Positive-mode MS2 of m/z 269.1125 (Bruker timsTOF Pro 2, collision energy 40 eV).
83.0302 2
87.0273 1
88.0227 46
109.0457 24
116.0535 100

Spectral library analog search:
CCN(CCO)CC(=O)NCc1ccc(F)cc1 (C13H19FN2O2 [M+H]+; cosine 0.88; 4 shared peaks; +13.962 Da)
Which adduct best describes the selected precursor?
[M+H]+
If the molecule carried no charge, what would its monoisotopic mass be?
268.1046
Which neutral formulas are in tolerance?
C13H17FN2OS (+2.5 ppm), C16H16N2S (+6.7 ppm), C10H21O6P (-8.8 ppm); 24 CHNOPSFCl formulas within 10 ppm
Which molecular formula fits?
C13H17FN2OS
Structure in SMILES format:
O=C(CN1CCSCC1)NCc1ccc(F)cc1
